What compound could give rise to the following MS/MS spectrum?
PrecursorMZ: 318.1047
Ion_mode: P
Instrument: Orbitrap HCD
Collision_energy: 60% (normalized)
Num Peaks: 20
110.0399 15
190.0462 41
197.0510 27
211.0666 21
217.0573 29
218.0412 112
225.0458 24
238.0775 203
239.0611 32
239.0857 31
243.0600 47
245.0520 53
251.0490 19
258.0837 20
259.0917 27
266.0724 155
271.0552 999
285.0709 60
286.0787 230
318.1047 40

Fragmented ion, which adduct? [M+H]+. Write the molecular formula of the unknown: C16H13F2N3O2. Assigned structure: COC(=O)c1cc2c(ncn2C)c(F)c1Nc1ccccc1F.
